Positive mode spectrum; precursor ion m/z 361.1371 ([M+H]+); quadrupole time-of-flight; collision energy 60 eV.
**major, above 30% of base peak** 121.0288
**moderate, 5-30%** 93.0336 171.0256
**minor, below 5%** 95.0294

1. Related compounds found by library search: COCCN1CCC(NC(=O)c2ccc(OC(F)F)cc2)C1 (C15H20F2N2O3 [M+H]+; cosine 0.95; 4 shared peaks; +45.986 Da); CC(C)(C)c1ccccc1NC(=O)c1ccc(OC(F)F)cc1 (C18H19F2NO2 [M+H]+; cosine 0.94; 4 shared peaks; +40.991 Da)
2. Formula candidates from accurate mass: C13H26ClFN2O4S (+3.4 ppm), C19H18F2N2O3 (+3.5 ppm), C15H17FN8S (+4.8 ppm), C14H27ClFO5P (+8.2 ppm), C13H23ClF2N2O5 (+9.6 ppm); 96 CHNOPSFCl formulas within 10 ppm
3. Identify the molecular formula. C19H18F2N2O3
4. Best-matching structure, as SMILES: C1(N(C)C(=O)c2ccc(OC(F)F)cc2)CCN(c2ccccc2)C1=O
